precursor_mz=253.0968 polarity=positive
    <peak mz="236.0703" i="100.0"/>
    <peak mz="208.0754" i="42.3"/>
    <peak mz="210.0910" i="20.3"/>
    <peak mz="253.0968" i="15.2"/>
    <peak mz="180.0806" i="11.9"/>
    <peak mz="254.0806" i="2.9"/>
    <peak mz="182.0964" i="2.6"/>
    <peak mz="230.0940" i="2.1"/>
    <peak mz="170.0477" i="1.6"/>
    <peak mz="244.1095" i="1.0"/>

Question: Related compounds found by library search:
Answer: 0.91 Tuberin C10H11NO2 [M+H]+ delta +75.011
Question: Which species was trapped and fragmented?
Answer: [M+H]+
Question: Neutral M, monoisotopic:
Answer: 252.0899
Question: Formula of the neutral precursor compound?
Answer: C15H12N2O2
Question: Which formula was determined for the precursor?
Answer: C15H13N2O2+
Question: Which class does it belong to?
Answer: Organoheterocyclic compounds > Benzazepines > Dibenzazepines
Question: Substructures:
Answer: ketone, urea, benzene ring
Question: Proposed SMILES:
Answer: NC(=O)N1c2ccccc2CC(=O)c2ccccc21
Question: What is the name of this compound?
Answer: Oxcarbazepine
Question: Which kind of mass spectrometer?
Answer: Orbitrap ID-X
Question: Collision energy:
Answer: NCE 20%
